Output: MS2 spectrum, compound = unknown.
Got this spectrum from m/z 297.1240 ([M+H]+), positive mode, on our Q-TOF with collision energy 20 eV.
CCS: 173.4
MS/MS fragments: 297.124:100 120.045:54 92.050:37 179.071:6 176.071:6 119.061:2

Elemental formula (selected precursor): C17H17N2O3+
What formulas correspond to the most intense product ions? 176.071 C10H10NO2+; 120.045 C7H6NO+; 92.050 C6H6N+
Empirical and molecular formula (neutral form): C17H16N2O3
Rings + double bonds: 11
Q: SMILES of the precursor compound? COC(=O)c1ccc2c(c1)CN(C(=O)c1ccc(C)cn1)C2
